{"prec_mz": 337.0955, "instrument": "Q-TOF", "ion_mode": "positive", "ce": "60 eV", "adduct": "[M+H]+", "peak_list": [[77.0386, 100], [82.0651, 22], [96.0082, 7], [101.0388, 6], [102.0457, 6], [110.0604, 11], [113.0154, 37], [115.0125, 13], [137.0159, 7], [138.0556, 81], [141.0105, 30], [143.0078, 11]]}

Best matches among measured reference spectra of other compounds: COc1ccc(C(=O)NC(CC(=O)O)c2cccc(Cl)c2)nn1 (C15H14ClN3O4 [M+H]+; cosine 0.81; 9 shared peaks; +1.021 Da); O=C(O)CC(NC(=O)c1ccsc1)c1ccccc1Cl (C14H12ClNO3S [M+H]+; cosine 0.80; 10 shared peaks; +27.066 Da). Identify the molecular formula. C16H17ClN2O4. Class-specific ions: 77.0386 = phenyl. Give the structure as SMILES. CC(C)c1ocnc1C(=O)NC(CC(=O)O)c1ccccc1Cl.
